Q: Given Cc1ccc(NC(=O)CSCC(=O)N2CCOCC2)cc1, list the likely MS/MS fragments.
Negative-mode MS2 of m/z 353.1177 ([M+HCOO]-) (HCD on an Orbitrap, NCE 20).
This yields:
{"peaks": [[44.9977, 7.6], [86.9904, 2.2], [148.0762, 3.0], [178.0326, 2.0], [220.0430, 22.0], [273.1242, 2.2], [307.1113, 100.0]]}
